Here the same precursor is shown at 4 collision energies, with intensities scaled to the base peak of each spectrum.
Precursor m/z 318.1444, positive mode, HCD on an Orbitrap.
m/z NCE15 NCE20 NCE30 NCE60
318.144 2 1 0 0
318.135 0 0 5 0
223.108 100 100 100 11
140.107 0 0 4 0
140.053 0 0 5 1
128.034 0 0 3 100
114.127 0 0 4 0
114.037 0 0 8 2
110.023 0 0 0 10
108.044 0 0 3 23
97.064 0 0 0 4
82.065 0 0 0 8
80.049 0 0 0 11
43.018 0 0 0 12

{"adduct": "[M+H]+", "fragments": "223.108 C11H15N2O3+, 110.023 C5H4NO2+, 108.044 C6H6NO+, 80.049 C5H6N+, 43.018 C2H3O+", "formula": "C16H19N3O4", "name": "3-{[(2S,4R)-4-methoxy-1-(5-methyl-1,2-oxazole-3-carbonyl)pyrrolidin-2-yl]methoxy}pyridine", "smiles": "COC1CC(COc2cccnc2)N(C(=O)c2cc(C)on2)C1"}
